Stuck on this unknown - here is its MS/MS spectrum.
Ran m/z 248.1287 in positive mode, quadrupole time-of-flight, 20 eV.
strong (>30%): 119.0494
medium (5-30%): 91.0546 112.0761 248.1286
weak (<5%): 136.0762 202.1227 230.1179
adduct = [M+H]+
formula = C14H17NO3
smiles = Cc1cccc(C(=O)NC2CCC(C(=O)O)C2)c1
